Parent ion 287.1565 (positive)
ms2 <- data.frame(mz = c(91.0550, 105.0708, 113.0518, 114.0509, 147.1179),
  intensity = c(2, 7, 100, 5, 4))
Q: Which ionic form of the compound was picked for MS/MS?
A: [M+H]+
Q: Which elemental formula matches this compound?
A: C17H19FN2O
Q: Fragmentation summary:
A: 113.0518 C5H6FN2+
Q: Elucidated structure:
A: CC(C)Cc1ccc(CC(=O)Nc2ccncc2F)cc1
Q: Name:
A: N-(3-fluoropyridin-4-yl)-2-[4-(2-methylpropyl)phenyl]acetamide
Q: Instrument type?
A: Bruker timsTOF Pro 2
Q: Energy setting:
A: 40 eV
Q: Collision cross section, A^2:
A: 175.2
